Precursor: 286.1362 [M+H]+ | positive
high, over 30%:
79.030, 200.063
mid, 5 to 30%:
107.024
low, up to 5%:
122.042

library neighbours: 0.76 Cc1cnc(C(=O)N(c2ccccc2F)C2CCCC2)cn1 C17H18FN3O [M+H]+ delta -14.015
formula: C16H16FN3O
groups: amide, benzene ring, aryl fluoride
smiles: C1CCCC1N(C(=O)c1cnccn1)c1ccccc1F
instrument: Bruker timsTOF Pro 2
collision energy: 40 eV
ccs: 160.0
